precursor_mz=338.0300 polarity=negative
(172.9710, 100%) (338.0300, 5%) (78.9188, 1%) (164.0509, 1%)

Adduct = [M-H]-
Neutral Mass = 339.0383
Formula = C14H15BrFN3O
Smiles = Cc1nn(CCC(=O)Nc2ccc(F)cc2)c(C)c1Br
Instrument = Orbitrap ID-X
Collision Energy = 30% (normalized)
